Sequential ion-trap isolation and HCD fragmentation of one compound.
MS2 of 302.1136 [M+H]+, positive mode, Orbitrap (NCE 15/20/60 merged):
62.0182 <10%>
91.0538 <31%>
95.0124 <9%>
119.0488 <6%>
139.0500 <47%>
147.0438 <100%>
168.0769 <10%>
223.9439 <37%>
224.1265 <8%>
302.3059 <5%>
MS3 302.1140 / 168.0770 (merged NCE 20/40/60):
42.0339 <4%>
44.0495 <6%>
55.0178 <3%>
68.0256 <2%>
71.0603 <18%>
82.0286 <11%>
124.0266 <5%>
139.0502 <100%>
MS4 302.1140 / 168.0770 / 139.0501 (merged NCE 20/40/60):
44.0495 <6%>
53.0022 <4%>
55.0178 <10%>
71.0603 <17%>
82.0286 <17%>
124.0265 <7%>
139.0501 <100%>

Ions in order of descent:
C15H16N3O4+, minus C8H6O2 gives C7H10N3O2+, minus CH3N gives C6H7N2O2+
1. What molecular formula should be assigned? C15H15N3O4
2. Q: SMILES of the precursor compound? O=C(NCc1ccc(-c2ccco2)o1)c1cn(C)nc1OC
